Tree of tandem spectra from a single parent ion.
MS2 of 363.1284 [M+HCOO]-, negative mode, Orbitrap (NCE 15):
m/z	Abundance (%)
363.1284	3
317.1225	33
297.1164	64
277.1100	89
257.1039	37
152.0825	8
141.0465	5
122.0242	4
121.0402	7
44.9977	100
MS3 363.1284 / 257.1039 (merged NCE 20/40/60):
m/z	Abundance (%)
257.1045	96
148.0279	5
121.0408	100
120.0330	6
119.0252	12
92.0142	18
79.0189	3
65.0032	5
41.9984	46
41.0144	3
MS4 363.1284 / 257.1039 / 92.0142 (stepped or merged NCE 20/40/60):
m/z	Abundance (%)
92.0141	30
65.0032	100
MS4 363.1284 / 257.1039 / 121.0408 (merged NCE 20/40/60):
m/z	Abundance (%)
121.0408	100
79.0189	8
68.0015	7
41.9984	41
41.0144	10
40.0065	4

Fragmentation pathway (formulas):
C14H18F3N4O4-, minus CH5F3O2 gives C13H13N4O2-, minus C8H11N3O gives C5H2NO-
C14H18F3N4O4-, minus CH5F3O2 gives C13H13N4O2-, minus C7H8N2O gives C6H5N2O-
formula: C13H17F3N4O2
smiles: C1(C(F)(F)F)CN(C(=O)C(C)c2cnn(C)c2)CC1C(N)=O
name: rac-(3R,4R)-1-[2-(1-methyl-1H-pyrazol-4-yl)propanoyl]-4-(trifluoromethyl)pyrrolidine-3-carboxamide
